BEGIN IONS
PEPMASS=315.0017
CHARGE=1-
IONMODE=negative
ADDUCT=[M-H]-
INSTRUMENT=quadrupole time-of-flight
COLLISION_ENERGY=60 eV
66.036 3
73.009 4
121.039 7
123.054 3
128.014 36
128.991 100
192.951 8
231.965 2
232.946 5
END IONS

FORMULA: C12H10ClFN2O3S
SMILES: c1cc(F)c(Cl)cc1S(=O)(=O)Cc1nc(C2CC2)no1
